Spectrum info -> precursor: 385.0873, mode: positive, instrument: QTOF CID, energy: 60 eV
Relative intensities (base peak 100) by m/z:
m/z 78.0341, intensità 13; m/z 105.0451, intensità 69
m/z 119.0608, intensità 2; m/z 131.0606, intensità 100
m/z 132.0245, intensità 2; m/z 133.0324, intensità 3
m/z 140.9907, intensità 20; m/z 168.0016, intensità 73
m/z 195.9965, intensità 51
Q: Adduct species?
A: [M+H]+
Q: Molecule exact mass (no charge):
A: 384.0789
Q: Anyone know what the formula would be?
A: C19H14ClFN4O2
Q: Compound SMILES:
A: c1cc(F)c(-c2noc(C)c2C(=O)NCc2cn3ccccc3n2)c(Cl)c1
Q: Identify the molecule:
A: 3-(2-chloro-6-fluorophenyl)-N-({imidazo[1,2-a]pyridin-2-yl}methyl)-5-methyl-1,2-oxazole-4-carboxamide
